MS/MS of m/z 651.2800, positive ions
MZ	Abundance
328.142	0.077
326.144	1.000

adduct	[2M+H]+
neutral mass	325.1361
formula	C17H19N5S
fragments	326.144 C17H20N5S+
rdbe	11
instrument	Bruker timsTOF Pro 2
collision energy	20 eV
ccs	240.5
